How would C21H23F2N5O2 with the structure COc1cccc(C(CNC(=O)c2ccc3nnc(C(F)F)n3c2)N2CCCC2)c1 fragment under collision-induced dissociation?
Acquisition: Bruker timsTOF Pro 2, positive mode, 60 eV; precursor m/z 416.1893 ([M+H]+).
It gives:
64.0185 35
72.0812 104 C4H10N+
91.0294 120
119.0244 295
168.0371 92 C7H4F2N3+
196.0322 999 C8H4F2N3O+
224.0497 20
